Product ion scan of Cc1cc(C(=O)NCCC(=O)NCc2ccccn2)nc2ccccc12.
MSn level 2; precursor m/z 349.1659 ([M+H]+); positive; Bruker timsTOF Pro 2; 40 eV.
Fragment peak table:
199.087 / 62 C12H11N2O+
187.087 / 42 C11H11N2O+
170.061 / 31 C11H8NO+
169.077 / 10 C11H9N2+
163.088 / 5 C9H11N2O+
160.076 / 4
145.077 / 11 C9H9N2+
142.066 / 100 C10H8N+
115.055 / 2
109.077 / 10 C6H9N2+
92.050 / 14 C6H6N+
Ion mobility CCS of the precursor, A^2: 184.8
